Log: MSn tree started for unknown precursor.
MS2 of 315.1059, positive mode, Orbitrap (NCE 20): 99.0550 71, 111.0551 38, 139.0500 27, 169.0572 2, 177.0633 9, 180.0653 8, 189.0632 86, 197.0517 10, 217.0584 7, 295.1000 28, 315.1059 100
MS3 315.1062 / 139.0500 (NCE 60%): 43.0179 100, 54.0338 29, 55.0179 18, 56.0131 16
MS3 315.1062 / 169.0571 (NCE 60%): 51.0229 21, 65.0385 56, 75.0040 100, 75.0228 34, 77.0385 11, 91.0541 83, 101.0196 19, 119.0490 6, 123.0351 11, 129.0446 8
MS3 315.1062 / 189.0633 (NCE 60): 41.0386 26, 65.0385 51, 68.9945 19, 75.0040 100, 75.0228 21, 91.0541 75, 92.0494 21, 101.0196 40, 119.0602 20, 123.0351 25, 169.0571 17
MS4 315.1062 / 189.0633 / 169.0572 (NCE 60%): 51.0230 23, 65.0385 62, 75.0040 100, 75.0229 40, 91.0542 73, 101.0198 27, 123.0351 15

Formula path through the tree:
C13H14F3N4O2+, minus C7H7F3N2 gives C6H7N2O2+
C13H14F3N4O2+, minus C5H7FN2O2 gives C8H7F2N2+
C13H14F3N4O2+, minus C5H6N2O2 gives C8H8F3N2+, minus FH gives C8H7F2N2+
ADDUCT: [M+H]+
FORMULA: C13H13F3N4O2
SMILES: Cc1cc(NC(=O)Cn2nc(C(F)(F)F)cc2C2CC2)no1
